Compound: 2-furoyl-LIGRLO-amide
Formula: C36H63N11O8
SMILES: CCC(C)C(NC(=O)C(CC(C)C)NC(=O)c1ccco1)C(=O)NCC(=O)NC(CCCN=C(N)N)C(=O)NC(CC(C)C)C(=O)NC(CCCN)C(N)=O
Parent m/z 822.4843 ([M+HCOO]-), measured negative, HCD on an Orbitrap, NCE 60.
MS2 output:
[129.103, 0.16; 130.098, 0.30; 152.083, 0.19; 155.082, 0.30; 165.090, 0.25; 186.124, 0.13; 187.120, 0.22; 208.145, 1.00; 225.171, 0.39; 226.155, 0.11; 243.182, 0.35; 282.192, 0.18; 339.251, 0.33]
